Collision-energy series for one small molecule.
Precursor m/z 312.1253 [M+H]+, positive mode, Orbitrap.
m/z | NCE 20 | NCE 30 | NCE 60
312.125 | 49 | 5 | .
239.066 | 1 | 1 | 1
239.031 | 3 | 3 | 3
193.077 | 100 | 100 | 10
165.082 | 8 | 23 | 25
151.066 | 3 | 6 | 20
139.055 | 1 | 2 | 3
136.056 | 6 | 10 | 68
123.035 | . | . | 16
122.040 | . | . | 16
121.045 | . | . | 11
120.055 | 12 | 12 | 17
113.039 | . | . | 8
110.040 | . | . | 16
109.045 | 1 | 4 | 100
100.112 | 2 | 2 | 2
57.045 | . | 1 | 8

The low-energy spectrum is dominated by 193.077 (C10H10FN2O+), the high-energy spectrum by 109.045 (C7H6F+).
1. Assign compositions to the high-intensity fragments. 193.077 C10H10FN2O+, 165.082 C9H10FN2+, 151.066 C8H8FN2+, 136.056 C8H7FN+, 122.040 C7H5FN+, 121.045 C8H6F+, 120.055 C6H6N3+, 109.045 C7H6F+
2. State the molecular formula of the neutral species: C16H14FN5O
3. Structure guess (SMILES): CC(=NNC(=O)Cn1nc2ccccc2n1)c1ccc(F)cc1
